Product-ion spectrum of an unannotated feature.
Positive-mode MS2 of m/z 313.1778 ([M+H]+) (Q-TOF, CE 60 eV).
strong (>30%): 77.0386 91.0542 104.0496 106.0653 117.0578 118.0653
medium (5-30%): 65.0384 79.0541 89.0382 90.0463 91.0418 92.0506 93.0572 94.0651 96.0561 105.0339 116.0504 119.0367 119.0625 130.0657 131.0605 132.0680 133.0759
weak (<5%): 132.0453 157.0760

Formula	C16H20N6O
Rdbe	10
Groups	amide; nitrile; benzene ring
Smiles	CC(C)(C)c1nnnn1CC(=O)N(CCC#N)c1ccccc1
Name	2-(5-tert-butyl-1H-1,2,3,4-tetrazol-1-yl)-N-(2-cyanoethyl)-N-phenylacetamide
